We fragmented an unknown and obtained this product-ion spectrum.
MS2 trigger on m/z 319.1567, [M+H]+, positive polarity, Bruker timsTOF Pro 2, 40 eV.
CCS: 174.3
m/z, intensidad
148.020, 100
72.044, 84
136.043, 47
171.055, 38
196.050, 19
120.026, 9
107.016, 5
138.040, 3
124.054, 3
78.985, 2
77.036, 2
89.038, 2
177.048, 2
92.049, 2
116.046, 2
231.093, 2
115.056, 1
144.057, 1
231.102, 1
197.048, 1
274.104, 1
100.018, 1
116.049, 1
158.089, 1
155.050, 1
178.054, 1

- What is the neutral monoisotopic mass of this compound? 318.1492
- Which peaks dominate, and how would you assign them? 196.050 C11H6N3O+; 171.055 C10H7N2O+; 148.020 C8H3FNO+; 136.043 C7H5FN2+; 120.026 C7H3FN+; 107.016 C6H2FN+; 72.044 C3H6NO+
- What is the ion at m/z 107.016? C6H2FN+
- Molecular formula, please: C16H19FN4O2
- Number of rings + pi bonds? 9
- Any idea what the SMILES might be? CN(C)C(=O)NC1CCN(C(=O)c2ccc(F)c(C#N)c2)CC1
